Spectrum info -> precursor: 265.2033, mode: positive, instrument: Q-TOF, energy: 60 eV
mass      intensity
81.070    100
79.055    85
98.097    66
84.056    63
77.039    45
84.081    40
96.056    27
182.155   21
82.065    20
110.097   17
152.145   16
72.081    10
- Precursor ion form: [M+H]+
- Molecular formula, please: C14H24N4O
- Major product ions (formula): 182.155 C11H20NO+, 98.097 C6H12N+, 96.056 C4H6N3+, 84.081 C5H10N+, 84.056 C3H6N3+, 81.070 C6H9+, 79.055 C6H7+, 77.039 C6H5+
- Precursor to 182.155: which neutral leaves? C3H5N3
- Functional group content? tertiary amine, morpholine
- Connectivity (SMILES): Cn1ncnc1CN1CC(C)(C)OC2(CCCC2)C1
